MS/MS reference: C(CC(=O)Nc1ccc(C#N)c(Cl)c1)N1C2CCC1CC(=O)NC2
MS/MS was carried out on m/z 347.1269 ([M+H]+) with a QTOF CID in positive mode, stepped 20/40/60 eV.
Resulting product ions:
(82.0655 17)  (94.0656 28)  (111.0922 23)  (124.0762 2)  (151.0065 7)  (153.1029 52)  (179.0013 7)  (207.0336 4)  (262.0748 3)  (288.0906 12)  (305.1173 94)  (347.1273 100)
